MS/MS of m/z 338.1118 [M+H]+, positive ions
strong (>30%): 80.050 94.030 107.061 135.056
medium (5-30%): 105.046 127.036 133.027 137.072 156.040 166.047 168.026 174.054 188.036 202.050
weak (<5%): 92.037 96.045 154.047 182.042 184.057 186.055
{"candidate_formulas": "C16H14F3N3O2 (+2.1 ppm), C9H11F4N9O (+6.7 ppm), C12H20ClF4NO3 (-6.7 ppm), C9H20FNO11 (+7.4 ppm), C16H20ClN3OS (+8.8 ppm); 72 CHNOPSFCl formulas within 10 ppm", "formula": "C16H14F3N3O2", "smiles": "c1nc(C)nc(C)c1C(=O)N1CCOc2ccc(C(F)(F)F)cc21", "instrument": "Bruker timsTOF Pro 2", "collision_energy": "60 eV", "ccs": "168.8"}
